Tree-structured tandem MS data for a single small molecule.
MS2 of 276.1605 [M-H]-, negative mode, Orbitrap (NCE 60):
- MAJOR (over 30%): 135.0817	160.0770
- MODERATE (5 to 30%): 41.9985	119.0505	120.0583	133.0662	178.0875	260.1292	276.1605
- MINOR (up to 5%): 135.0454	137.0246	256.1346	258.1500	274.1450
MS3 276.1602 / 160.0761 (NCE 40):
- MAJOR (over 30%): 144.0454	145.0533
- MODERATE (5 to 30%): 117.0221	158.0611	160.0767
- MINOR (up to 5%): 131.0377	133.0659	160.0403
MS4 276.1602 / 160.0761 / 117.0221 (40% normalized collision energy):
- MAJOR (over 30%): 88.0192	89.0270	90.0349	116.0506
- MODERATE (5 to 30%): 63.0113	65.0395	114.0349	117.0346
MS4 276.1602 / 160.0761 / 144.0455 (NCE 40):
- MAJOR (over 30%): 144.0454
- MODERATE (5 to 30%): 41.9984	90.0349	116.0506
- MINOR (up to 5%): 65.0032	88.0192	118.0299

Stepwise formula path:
C16H22NO3-, minus C6H12O2 gives C10H10NO-, minus C3H7 gives C7H3NO-
C16H22NO3-, minus C6H12O2 gives C10H10NO-, minus CH4 gives C9H6NO-
Formula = C16H23NO3
Smiles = CC(C)c1ccc(C(=O)NC2CCCCC2O)c(O)c1
